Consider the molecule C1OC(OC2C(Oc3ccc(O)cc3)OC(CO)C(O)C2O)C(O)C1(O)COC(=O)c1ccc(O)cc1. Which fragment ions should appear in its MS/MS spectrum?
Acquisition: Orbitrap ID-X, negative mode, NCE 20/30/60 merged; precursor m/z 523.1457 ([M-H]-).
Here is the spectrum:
93.0343[40](C6H5O-)  109.0291[3](C6H5O2-)  137.0241[100](C7H5O3-)  523.1443[2](C24H27O13-)
